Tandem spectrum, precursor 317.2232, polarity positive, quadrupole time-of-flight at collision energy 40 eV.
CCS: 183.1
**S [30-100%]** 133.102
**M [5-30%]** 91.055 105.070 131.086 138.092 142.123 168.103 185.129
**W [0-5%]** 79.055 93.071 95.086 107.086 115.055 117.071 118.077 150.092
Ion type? [M+H]+. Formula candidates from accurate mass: C16H29FN2O3 (-0.9 ppm), C17H33O3P (-2.6 ppm), C19H28N2O2 (+2.7 ppm); 12 CHNOPSFCl formulas within 10 ppm. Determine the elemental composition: C19H28N2O2. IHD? 7. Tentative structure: Cc1ccc(C)c(C(C)NC(=O)N2CCC3(CCOCC3)C2)c1.
